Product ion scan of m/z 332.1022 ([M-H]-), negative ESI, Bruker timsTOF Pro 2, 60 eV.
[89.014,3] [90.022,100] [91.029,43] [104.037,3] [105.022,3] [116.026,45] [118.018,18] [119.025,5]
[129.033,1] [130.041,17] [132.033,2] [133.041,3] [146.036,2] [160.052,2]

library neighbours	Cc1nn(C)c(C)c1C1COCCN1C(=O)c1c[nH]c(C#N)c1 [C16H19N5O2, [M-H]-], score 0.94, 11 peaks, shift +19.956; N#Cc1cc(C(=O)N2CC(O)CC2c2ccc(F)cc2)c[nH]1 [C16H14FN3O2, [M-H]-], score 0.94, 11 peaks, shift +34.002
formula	C17H14F3N3O
fragments	130.041 C7H4N3-; 119.025 C6H3N2O-; 118.018 C6H2N2O-; 91.029 C5H3N2-; 90.022 C5H2N2-
smiles	N#Cc1cc(C(=O)N2CCC(c3cccc(C(F)(F)F)c3)C2)c[nH]1
